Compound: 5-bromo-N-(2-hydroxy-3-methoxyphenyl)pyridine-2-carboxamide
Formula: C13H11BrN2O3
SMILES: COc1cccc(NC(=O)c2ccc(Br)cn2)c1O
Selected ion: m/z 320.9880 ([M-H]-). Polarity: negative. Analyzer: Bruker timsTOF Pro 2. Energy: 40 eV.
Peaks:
INTENSE (30-100%): m/z 78.9190 [Br-]; 150.0197 [C7H4NO3-]
MODERATE (5-30%): m/z 149.0109 [C7H3NO3-]; 164.0358 [C8H6NO3-]; 305.9653 [C12H7BrN2O3-]
CCS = 167.3
